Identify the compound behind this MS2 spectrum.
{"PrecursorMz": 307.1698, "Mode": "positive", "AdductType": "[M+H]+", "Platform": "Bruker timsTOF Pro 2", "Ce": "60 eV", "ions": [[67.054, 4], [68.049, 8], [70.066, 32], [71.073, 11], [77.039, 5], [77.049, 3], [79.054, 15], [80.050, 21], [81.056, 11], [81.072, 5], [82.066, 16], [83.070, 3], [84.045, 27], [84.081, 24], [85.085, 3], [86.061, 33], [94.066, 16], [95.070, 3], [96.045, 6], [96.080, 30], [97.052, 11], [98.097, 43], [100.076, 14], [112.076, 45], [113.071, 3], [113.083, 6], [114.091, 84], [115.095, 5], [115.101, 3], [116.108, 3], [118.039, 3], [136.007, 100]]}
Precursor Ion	C13H27N2O4S+
Formula	C13H26N2O4S
Smiles	C1(C)CN(S(=O)(=O)N2CCOC(C(C)C)C2)CC(C)O1
